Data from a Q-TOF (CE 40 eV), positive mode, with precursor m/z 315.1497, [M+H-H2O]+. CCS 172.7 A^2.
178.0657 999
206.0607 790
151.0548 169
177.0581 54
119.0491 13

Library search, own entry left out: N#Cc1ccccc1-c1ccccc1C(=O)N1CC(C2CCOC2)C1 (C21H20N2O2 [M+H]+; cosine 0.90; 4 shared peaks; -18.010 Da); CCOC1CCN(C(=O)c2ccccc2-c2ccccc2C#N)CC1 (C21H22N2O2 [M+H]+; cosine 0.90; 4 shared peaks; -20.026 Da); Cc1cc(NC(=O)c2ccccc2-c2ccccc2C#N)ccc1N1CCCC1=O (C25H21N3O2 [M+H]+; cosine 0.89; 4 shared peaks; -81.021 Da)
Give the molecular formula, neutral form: C21H20N2O2
What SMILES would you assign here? N#Cc1ccccc1-c1ccccc1C(=O)N1CCC(O)(C2CC2)C1
